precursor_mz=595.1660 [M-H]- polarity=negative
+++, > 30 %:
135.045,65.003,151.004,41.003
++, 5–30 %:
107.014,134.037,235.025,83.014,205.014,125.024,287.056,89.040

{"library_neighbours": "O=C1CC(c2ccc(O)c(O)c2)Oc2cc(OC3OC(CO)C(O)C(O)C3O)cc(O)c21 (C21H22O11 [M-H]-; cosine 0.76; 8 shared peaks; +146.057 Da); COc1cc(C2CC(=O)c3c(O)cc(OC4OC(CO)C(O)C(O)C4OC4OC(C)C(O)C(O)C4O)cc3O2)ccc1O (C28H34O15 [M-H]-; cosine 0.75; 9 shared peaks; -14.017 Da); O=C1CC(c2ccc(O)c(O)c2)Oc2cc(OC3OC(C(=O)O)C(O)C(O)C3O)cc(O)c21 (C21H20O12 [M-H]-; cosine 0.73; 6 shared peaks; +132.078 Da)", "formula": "C27H32O15", "fragments": "151.004 C7H3O4-, 135.045 C8H7O2-, 107.014 C6H3O2-, 65.003 C4HO-, 41.003 C2HO-", "class": "Flavonoids", "np_class": "Shikimates and Phenylpropanoids / Flavonoids", "smiles": "CC1OC(OC2C(Oc3cc(O)c4c(c3)OC(c3ccc(O)c(O)c3)CC4=O)OC(CO)C(O)C2O)C(O)C(O)C1O", "name": "Neoeriocitrin", "instrument": "Orbitrap ID-X, MSn scans merged into one pseudo-MS2", "collision_energy": "merged NCE 20/40/45/60"}
